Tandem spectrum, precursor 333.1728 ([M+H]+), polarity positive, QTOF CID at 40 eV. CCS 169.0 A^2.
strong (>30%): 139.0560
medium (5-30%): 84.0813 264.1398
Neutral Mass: 332.1649
Precursor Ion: C17H22FN4O2+
Fragments: 264.1398 C15H19FNO2+; 139.0560 C8H8FO+; 84.0813 C5H10N+
Formula: C17H21FN4O2
Rdbe: 9
Groups: amide; methoxy; benzene ring; pyrrolidine; aryl fluoride
Smiles: C(C1CCCN1C(=O)CCc1ccc(OC)c(F)c1)n1ccnn1
